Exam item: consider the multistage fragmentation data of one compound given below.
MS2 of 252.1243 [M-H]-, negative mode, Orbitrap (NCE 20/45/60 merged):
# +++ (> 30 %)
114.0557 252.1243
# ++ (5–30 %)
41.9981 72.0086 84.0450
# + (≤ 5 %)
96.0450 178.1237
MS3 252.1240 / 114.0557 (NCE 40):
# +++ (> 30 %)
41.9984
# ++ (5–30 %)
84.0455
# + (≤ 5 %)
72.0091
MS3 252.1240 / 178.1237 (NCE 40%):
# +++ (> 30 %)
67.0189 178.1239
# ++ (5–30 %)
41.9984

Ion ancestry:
C13H18NO4-, minus C8H10O2 gives C5H8NO2-
C13H18NO4-, minus C2H2O3 gives C11H16NO-
formula	C13H19NO4
smiles	O=C(NC1C2CCC(C2)C1C(=O)O)C1CCCO1
